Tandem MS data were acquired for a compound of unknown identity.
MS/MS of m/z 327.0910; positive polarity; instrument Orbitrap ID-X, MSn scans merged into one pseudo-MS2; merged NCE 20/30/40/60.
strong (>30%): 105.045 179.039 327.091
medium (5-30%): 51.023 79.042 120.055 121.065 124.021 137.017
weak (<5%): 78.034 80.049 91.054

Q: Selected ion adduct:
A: [M+H]+
Q: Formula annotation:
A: C16H14N4O2S
Q: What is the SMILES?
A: COc1ccc(CC(=O)Nc2nnc(-c3cccnc3)s2)cc1
Q: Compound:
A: EiM08-38386
